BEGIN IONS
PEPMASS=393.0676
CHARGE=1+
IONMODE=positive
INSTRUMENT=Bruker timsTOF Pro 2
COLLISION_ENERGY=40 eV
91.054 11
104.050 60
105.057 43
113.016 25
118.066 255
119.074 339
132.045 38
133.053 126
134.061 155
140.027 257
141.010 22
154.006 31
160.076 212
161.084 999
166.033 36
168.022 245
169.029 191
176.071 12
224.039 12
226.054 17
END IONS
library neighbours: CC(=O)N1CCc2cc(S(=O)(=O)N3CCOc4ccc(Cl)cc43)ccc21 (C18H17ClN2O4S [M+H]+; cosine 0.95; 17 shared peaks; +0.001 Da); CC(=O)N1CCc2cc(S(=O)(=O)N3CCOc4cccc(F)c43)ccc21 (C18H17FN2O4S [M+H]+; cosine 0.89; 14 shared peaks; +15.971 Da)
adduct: [M+H]+
neutral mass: 392.0598
candidate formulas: C11H16F4N4O3S2 (+0.8 ppm), C18H17ClN2O4S (+1.4 ppm), C19H15F2O5P (-5.6 ppm); 222 CHNOPSFCl formulas within 10 ppm
formula: C18H17ClN2O4S
smiles: CC(=O)N1CCc2cc(S(=O)(=O)N3CCOc4c(Cl)cccc43)ccc21
